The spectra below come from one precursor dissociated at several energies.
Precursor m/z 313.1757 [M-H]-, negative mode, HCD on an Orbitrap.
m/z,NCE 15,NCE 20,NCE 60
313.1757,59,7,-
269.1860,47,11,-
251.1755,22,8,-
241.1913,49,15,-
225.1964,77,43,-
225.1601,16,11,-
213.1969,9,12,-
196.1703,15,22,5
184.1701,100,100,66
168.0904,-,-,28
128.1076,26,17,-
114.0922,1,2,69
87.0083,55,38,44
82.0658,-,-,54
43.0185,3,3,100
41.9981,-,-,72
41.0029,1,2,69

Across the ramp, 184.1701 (C11H22NO-) is the base peak at the low end and 43.0185 (C2H3O-) at the high end.
formula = C15H26N2O5
smiles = CC(C)CCNC(=O)C(CC(C)C)NC(=O)C1OC1C(=O)O
